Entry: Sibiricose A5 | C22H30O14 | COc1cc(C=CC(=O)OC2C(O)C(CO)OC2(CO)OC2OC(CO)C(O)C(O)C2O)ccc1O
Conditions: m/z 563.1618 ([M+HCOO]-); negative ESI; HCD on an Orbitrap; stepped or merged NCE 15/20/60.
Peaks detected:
tall, >30%: m/z 160.0157 / 175.0393
medium, 5-30%: m/z 59.0132 / 71.0132 / 89.0238 / 101.0237 / 134.0365 / 193.0501 / 517.1563
short, <5%: m/z 113.0237 / 119.0342 / 132.0209
